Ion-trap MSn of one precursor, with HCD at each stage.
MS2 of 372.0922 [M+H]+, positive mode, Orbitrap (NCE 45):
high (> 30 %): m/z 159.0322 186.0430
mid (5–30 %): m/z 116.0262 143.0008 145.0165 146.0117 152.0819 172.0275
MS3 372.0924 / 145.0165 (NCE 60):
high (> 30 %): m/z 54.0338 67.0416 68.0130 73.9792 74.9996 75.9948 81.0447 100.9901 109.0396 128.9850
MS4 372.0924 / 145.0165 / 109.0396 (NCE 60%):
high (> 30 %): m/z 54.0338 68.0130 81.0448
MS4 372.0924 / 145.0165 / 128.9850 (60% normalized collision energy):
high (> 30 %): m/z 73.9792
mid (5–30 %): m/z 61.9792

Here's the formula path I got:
C16H17ClF2N3O3+, minus C11H11F2NO2 gives C5H6ClN2O+, minus ClH gives C5H5N2O+
C16H17ClF2N3O3+, minus C11H11F2NO2 gives C5H6ClN2O+, minus CH4 gives C4H2ClN2O+
1. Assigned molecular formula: C16H16ClF2N3O3
2. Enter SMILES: COc1ncc(Cl)c(N2CCOC(c3ccc(OC(F)F)cc3)C2)n1
